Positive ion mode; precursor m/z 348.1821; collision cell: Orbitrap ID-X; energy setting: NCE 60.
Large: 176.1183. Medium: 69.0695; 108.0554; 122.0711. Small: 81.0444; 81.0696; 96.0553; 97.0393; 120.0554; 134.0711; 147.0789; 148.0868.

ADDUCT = [M+H]+
NEUTRAL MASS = 347.1746
PRECURSOR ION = C20H22N5O+
FRAGMENTS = 176.1183 C10H14N3+; 148.0868 C8H10N3+; 134.0711 C7H8N3+; 122.0711 C6H8N3+; 108.0554 C5H6N3+; 69.0695 C5H9+
FORMULA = C20H21N5O
RDBE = 13
GROUPS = aniline nitrogen; benzene ring; piperidine; pyrimidine
SMILES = c1ccc(-c2cc(OCC3CCN(c4cnccn4)CC3)ncn2)cc1
